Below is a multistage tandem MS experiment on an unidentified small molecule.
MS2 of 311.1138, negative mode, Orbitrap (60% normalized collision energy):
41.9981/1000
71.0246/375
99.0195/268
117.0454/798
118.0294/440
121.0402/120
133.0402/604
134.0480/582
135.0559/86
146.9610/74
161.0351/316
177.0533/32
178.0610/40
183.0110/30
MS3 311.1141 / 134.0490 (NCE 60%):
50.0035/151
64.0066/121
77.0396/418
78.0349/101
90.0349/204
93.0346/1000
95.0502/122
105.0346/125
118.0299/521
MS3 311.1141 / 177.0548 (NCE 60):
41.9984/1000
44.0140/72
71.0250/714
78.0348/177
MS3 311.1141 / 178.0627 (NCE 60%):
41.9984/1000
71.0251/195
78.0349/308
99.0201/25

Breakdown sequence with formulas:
C16H15N4O3-, minus C9H9N2O2 gives C7H6N2O-
C16H15N4O3-, minus C8H7NO gives C8H8N3O2-
adduct	[M-H]-
formula	C16H16N4O3
smiles	COc1ccc(C=NNC(=O)CNC(=O)c2ccncc2)cc1
